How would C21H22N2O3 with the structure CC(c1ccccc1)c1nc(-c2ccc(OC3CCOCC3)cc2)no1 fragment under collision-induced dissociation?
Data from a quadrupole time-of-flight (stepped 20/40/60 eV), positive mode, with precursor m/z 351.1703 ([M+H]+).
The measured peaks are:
m [5 to 30%]: 77.0394 [C6H5+],79.0550 [C6H7+],103.0550 [C8H7+],135.0564 [C7H7N2O+] | s [over 30%]: 105.0705 [C8H9+],219.1138 [C12H15N2O2+]
